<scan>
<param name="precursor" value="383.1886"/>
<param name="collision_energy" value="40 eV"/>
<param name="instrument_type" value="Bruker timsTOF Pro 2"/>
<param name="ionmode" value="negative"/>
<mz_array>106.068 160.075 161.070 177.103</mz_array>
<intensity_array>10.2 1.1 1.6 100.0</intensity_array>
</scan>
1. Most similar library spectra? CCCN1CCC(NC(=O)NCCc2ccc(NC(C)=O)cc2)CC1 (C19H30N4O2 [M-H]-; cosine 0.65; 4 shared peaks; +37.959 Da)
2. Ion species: [M-H]-
3. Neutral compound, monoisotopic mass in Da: 384.1962
4. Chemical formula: C21H25FN4O2
5. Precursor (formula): C21H24FN4O2-
6. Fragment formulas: 177.103 C10H13N2O-
7. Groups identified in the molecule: amide; aniline nitrogen; urea; benzene ring; pyrrolidine; aryl fluoride
8. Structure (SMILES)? CC(NC(=O)NC1CCN(c2ccccc2F)C1)C(=O)NCc1ccccc1
